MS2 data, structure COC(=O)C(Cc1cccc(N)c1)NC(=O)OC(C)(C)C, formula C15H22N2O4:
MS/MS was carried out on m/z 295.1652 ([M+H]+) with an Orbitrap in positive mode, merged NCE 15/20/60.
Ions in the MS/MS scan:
91.0538/4 <C7H7+>;
108.0803/26 <C7H10N+>;
118.0647/56 <C8H8N+>;
135.0915/61 <C8H11N2+>;
136.0753/5 <C8H10NO+>;
146.0598/3 <C9H8NO+>;
178.0863/10 <C10H12NO2+>;
195.1127/100 <C10H15N2O2+>
